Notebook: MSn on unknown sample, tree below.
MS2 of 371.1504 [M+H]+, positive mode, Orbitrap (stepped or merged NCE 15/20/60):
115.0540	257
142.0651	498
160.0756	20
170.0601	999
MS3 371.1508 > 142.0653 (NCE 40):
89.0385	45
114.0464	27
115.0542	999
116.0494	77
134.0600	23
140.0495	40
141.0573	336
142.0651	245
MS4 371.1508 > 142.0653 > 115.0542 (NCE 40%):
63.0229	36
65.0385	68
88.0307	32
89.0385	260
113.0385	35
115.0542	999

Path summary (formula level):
C22H19N4O2+ -(C12H11N3O2)-> C10H8N+ -(CHN)-> C9H7+
FORMULA: C22H18N4O2
SMILES: Cn1nc(-c2ccccc2NC(=O)c2ccc(-n3cccc3)cc2)ccc1=O
